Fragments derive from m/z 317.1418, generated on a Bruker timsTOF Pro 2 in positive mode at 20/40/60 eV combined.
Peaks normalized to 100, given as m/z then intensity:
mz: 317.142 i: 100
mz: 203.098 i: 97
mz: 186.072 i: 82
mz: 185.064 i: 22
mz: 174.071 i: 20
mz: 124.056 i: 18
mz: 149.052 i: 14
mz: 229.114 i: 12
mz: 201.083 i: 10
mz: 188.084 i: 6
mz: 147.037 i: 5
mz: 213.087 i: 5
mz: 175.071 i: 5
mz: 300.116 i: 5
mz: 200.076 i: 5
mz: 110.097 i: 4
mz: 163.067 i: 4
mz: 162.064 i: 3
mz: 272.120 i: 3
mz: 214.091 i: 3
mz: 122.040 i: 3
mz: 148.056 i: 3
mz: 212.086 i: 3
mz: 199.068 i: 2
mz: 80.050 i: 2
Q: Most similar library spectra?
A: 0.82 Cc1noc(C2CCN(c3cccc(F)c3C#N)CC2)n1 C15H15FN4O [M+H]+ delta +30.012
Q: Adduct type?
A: [M+H]+
Q: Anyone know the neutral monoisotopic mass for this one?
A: 316.1336
Q: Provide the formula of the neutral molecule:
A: C16H17FN4O2
Q: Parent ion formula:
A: C16H18FN4O2+
Q: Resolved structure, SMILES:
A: CC1(C2CCN(c3cccc(F)c3C#N)CC2)NC(=O)NC1=O
Q: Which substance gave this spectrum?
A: 2-fluoro-6-[4-(4-methyl-2,5-dioxoimidazolidin-4-yl)piperidin-1-yl]benzonitrile
